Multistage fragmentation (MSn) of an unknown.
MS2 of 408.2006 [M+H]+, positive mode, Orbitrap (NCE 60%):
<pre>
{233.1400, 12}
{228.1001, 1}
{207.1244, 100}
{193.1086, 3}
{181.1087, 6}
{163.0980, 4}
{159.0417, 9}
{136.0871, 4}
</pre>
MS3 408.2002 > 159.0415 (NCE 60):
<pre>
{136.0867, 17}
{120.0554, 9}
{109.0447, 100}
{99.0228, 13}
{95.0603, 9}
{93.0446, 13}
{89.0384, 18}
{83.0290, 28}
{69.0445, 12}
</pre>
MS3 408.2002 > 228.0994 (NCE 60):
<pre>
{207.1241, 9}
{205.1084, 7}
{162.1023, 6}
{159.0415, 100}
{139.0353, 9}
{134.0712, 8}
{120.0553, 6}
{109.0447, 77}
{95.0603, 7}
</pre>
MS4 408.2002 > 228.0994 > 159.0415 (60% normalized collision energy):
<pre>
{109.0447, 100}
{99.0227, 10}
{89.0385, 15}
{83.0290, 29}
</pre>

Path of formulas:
C20H25F3N5O+ -(C12H19N5O)-> C8H6F3+
C20H25F3N5O+ -(C8H12N4O)-> C12H13F3N+ -(C4H7N)-> C8H6F3+
Q: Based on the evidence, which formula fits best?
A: C20H24F3N5O
Q: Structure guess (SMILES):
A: FC(F)(F)c1cccc(CN2CCN(c3nccc(N4CCOCC4)n3)CC2)c1
